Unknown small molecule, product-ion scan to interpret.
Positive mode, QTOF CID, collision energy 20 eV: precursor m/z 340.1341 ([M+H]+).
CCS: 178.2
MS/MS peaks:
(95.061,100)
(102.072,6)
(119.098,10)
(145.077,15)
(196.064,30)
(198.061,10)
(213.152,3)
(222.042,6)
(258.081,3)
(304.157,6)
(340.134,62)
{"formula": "C15H19ClFN5O", "smiles": "Cn1nccc1CN1CC(F)CC1CNC(=O)c1cc(Cl)c[nH]1"}
